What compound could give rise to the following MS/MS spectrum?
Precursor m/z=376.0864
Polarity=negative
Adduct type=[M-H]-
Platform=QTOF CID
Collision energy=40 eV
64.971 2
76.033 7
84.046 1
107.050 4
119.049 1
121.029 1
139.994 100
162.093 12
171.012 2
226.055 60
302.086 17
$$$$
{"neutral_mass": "377.0933", "formula": "C18H19NO6S", "smiles": "COc1ccc(S(=O)(=O)N2CCOCC2c2ccccc2)cc1C(=O)O"}
